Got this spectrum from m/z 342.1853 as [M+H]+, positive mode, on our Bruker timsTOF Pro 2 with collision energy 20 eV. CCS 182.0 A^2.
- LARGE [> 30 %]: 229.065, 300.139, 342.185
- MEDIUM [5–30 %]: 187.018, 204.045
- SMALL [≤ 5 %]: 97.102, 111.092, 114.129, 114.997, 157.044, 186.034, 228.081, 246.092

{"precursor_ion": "C16H28N3O3S+", "fragments": "300.139 C13H22N3O3S+; 246.092 C9H16N3O3S+; 229.065 C9H13N2O3S+; 157.044 C6H9N2OS+; 111.092 C6H11N2+", "neutral_losses": "C3H6 (propene) to 300.139", "formula": "C16H27N3O3S", "rdbe": "5", "smiles": "C(C)(C)n1ccnc1S(=O)(=O)C(C)C(=O)NC1CCCCC1C"}
